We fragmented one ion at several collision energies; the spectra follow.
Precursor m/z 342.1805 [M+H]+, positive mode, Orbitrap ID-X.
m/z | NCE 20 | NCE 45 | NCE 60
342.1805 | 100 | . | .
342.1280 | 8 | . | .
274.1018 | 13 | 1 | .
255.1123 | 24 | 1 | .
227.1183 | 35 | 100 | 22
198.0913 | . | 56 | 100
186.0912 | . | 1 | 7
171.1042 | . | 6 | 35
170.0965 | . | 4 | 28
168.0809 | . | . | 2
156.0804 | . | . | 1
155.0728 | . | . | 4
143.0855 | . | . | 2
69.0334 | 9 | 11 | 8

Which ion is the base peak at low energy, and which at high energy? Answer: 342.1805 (C19H24N3O3+) and 198.0913 (C13H12NO+), respectively.
Elemental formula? C19H23N3O3. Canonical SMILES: CCc1nc2ccccc2c(C(=O)NCC(=O)N2CCOCC2)c1C.
